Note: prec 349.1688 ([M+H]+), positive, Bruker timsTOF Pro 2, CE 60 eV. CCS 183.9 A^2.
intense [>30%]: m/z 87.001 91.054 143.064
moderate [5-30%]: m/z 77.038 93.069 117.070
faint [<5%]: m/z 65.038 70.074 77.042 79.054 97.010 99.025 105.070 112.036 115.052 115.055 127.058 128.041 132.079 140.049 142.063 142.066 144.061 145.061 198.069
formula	C17H24N4O2S
smiles	CC(C)(C)c1nnc(CNC(=O)NC(CO)Cc2ccccc2)s1
name	3-[(5-tert-butyl-1,3,4-thiadiazol-2-yl)methyl]-1-(1-hydroxy-3-phenylpropan-2-yl)urea
